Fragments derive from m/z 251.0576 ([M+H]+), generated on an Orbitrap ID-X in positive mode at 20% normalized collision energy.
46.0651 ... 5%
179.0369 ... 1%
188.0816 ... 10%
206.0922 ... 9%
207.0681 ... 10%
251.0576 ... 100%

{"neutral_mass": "250.0509", "candidate_formulas": "C9H15Cl2F3 (+0.1 ppm), C7H12Cl2N6 (+1.1 ppm), C12H11ClN2O2 (-2.3 ppm), C5H10F4N4OS (-3.3 ppm), C6H11F4N2O2P (+3.6 ppm); 14 CHNOPSFCl formulas within 5 ppm", "formula": "C12H11ClN2O2", "fragments": "207.0681 C11H12ClN2+", "neutral_losses": "CO2 (carbon dioxide) to 207.0681", "smiles": "CCc1c(C(=O)O)cnn1-c1ccccc1Cl", "name": "1-(2-chlorophenyl)-5-ethyl-1H-pyrazole-4-carboxylic acid"}
